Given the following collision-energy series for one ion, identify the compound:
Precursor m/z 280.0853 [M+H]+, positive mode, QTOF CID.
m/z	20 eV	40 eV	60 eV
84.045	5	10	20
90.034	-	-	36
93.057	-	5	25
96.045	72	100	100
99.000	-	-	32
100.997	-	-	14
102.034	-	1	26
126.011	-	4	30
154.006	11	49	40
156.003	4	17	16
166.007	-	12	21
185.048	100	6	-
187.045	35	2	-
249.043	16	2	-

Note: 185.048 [C8H10ClN2O+] is the top peak at low CE, replaced by 96.045 [C5H6NO+] once the energy is high.
Fragments	249.043 C12H10ClN2O2+, 185.048 C8H10ClN2O+, 166.007 C8H5ClNO+, 154.006 C7H5ClNO+, 126.011 C6H5ClN+, 102.034 C7H4N+, 96.045 C5H6NO+, 90.034 C6H4N+
Formula	C13H14ClN3O2
Smiles	c1cc(C(=O)NC)c(Cl)cc1NCc1ncc(C)o1
